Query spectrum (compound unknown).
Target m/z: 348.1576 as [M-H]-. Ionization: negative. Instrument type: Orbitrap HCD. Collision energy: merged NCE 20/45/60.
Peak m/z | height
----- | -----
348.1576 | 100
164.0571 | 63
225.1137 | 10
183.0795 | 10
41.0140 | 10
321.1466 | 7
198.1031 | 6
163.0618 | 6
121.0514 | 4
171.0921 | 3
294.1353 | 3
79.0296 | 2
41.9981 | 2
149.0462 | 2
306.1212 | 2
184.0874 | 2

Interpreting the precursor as [M-H]- gives M = 348.1576 + 1.0073, i.e. 349.1649 Da.
For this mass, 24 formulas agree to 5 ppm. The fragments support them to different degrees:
C18H19N7O -0.7 ppm, 100%
C18H27N3S2 +0.7 ppm, 88%
C10H23N9O3S +1.2 ppm, 95%
C15H20FN7O2 -3.9 ppm, 99%
Most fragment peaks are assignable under C18H19N7O, so it is kept (-0.7 ppm, RDBE 13).
Fragment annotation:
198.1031 C12H12N3-, loss of C6H6N4O
183.0795 C11H9N3-, loss of C7H9N4O
171.0921 C11H11N2-, loss of C7H7N5O
164.0571 C6H6N5O-, loss of C12H12N2
121.0514 C5H5N4-, loss of C13H13N3O
Structure: Cc1ccc(C)c(-n2ncc(Nc3nc4c(cnn4C)c(=O)[nH]3)c2C)c1 (C18H19N7O).
